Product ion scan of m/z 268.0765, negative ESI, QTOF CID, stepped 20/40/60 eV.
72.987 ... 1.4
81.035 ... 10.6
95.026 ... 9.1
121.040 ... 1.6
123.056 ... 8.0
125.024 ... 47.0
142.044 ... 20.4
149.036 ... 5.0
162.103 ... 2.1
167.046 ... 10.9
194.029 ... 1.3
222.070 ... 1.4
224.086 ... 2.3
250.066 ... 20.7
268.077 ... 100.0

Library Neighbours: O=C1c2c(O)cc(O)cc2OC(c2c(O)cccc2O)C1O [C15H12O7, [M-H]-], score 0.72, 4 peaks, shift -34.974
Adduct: [M-H]-
Formula: C11H15N3O3S
Neutral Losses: H2O (water) to 250.066
Rdbe: 6
Groups: carboxylic acid, amide
Smiles: CCCc1nnc(NC(=O)C2CCC2C(=O)O)s1
